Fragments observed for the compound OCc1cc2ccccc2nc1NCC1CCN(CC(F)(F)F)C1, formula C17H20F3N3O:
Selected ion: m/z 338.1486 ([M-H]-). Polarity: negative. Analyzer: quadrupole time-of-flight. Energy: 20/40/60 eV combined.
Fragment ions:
92.051:2 143.061:35 288.132:49 289.141:3 318.141:33 338.149:100
Ion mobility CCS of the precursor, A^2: 178.5
